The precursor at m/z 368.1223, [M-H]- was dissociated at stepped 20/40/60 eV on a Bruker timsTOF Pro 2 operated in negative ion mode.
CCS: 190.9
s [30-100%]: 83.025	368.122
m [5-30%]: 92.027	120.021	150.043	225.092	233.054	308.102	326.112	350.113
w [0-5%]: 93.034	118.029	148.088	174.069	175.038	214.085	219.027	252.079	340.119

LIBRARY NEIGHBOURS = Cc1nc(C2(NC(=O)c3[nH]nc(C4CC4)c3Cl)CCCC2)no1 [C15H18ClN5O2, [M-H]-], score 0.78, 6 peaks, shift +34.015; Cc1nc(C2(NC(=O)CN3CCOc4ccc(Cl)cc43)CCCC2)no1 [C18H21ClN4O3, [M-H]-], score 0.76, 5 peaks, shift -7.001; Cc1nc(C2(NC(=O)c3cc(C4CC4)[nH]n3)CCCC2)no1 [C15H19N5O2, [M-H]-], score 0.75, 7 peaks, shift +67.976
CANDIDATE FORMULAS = C17H18F3N3O3 (-1.2 ppm), C13H24ClN3O7 (-1.9 ppm), C11H21ClFN7O4 (-8.6 ppm); 95 CHNOPSFCl formulas within 10 ppm
FORMULA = C17H18F3N3O3
SMILES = Cc1nc(C2(NC(=O)c3ccc(OCC(F)(F)F)cc3)CCCC2)no1
